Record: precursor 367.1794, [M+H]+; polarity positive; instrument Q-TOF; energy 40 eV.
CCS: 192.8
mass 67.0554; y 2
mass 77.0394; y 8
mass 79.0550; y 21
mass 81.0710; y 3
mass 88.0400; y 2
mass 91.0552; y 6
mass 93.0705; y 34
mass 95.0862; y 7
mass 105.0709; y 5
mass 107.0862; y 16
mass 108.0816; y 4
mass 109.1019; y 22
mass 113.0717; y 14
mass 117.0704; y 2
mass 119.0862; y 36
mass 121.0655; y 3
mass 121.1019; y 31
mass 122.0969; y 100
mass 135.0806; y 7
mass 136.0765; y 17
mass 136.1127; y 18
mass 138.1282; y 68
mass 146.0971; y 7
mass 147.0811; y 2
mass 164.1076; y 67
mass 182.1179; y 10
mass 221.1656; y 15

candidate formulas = C25H22N2O (-3.0 ppm), C19H27ClN2O3 (+3.0 ppm), C19H27ClF4 (-4.4 ppm), C12H21F3N8O2 (-5.0 ppm), C19H30Cl2F2 (+7.8 ppm); 65 CHNOPSFCl formulas within 10 ppm
formula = C19H27ClN2O3
name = N-[(2S)-2-(4-chlorophenoxy)propyl]-4a-hydroxy-decahydroisoquinoline-2-carboxamide
smiles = CC(CNC(=O)N1CCC2(O)CCCCC2C1)Oc1ccc(Cl)cc1
